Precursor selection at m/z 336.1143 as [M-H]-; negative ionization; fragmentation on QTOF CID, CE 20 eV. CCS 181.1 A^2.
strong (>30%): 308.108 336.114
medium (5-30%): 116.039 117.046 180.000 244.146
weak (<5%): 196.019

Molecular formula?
C14H19N5O3S
What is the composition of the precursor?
C14H18N5O3S-
Any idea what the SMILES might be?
CC1CC(CNS(=O)(=O)c2cccc(-n3cnnn3)c2)CCO1
Name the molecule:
N-[(2-methyloxan-4-yl)methyl]-3-(1H-1,2,3,4-tetrazol-1-yl)benzene-1-sulfonamide
